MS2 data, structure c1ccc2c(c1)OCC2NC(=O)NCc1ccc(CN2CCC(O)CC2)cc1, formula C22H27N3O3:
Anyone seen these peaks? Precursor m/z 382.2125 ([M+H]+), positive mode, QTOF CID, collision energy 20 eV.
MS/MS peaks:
[105.044,100%];
[110.025,7%];
[130.123,2%];
[142.055,2%] (C9H6N2+);
[177.140,5%] (C11H17N2+);
[226.066,2%];
[249.197,7%];
[287.130,2%];
[288.179,7%];
[355.192,7%] (C20H25N3O3+)
CCS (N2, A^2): 210.7
